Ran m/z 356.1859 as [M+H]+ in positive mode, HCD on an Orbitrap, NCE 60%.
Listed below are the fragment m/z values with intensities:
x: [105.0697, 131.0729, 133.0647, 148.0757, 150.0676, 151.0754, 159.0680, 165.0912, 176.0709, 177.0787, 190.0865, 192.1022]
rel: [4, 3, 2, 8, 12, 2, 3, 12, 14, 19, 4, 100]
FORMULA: C21H25NO4
NAME: Rotundine
SMILES: COc1cc2c(cc1OC)C1Cc3ccc(OC)c(OC)c3CN1CC2
MAIN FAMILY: Papaveraceae
